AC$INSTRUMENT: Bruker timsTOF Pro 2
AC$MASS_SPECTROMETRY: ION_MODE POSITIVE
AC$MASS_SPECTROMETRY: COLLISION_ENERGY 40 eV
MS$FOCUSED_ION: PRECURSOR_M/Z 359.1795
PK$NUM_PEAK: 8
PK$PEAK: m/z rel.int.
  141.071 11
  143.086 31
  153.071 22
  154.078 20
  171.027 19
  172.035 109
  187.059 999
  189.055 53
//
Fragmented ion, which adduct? [M+H]+
Identify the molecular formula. C20H26N2O2S
Give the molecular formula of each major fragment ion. 187.059 C12H11S+; 172.035 C11H8S+
Candidate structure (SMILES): Cc1ccc(C(NC(=O)CN2CCOCC2(C)C)c2cccs2)cc1
